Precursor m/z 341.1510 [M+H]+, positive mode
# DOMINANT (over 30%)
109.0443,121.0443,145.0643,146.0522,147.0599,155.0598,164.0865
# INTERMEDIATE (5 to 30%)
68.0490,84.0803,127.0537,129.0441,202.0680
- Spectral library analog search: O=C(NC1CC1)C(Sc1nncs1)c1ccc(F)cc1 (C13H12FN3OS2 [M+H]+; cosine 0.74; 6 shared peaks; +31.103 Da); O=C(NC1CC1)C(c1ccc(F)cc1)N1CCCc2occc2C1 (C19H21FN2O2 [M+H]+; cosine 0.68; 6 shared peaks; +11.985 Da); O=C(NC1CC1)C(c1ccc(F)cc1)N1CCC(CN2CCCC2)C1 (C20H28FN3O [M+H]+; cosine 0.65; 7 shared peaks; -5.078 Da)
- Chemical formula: C17H17FN6O
- Formula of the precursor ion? C17H18FN6O+
- Which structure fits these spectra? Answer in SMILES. Cn1cc(-c2cn(C(C(=O)NC3CC3)c3ccc(F)cc3)nn2)cn1
- Which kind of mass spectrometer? Orbitrap ID-X
- Which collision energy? NCE 60%
